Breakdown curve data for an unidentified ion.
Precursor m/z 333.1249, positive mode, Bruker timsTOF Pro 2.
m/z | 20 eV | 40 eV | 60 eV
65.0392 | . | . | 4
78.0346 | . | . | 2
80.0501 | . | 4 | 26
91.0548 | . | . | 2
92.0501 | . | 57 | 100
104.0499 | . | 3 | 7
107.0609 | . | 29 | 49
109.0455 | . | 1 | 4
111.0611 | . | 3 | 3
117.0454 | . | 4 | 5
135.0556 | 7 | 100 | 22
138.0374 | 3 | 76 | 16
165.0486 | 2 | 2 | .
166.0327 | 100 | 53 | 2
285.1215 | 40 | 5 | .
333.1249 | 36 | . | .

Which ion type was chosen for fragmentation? [M+H]+. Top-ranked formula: C15H19F3N2OS. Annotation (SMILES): CSCc1cccnc1C(=O)NC1CCC(C(F)(F)F)CC1.
